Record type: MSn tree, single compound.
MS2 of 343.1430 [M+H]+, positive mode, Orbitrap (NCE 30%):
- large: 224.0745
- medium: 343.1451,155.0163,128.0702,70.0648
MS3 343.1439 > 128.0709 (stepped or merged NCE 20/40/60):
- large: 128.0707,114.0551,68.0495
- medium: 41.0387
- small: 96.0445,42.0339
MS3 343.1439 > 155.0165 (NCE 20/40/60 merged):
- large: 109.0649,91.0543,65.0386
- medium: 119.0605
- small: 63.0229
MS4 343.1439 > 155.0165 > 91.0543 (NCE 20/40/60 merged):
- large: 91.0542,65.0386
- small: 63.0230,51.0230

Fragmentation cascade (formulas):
C14H23N4O4S+ -(C8H13N3O2S)-> C6H10NO2+
C14H23N4O4S+ -(C7H16N4O2)-> C7H7O2S+ -(O2S)-> C7H7+
Q: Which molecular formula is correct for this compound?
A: C14H22N4O4S
Q: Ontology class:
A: Carboxylic acids and derivatives / Amino acids, peptides, and analogues
Q: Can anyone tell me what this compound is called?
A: Tame
Q: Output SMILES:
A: COC(=O)C(CCCN=C(N)N)NS(=O)(=O)c1ccc(C)cc1
